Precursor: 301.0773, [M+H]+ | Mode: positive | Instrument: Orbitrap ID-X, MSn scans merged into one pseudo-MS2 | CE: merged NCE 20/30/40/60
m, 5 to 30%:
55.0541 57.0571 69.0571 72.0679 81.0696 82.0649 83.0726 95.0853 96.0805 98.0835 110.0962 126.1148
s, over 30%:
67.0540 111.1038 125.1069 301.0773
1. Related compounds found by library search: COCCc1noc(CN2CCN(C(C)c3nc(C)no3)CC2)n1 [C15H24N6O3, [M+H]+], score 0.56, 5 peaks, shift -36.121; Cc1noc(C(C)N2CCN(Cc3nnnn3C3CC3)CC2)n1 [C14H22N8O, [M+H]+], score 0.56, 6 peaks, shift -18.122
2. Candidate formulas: C13H17ClN2O2S (+0.3 ppm), C9H16O11 (+2.5 ppm), C11H13FN4O3S (+2.6 ppm), C11H16N4O2S2 (-4.8 ppm); 28 CHNOPSFCl formulas within 5 ppm
3. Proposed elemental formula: C13H17ClN2O2S
4. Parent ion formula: C13H18ClN2O2S+
5. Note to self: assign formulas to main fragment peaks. 126.1148 C7H14N2+; 125.1069 C7H13N2+; 111.1038 C7H13N+; 98.0835 C5H10N2+; 95.0853 C7H11+; 81.0696 C6H9+; 67.0540 C5H7+; 55.0541 C4H7+
6. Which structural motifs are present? sulfonamide; benzene ring; aryl chloride
7. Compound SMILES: O=S(=O)(NN=C1CCCCCC1)c1ccc(Cl)cc1
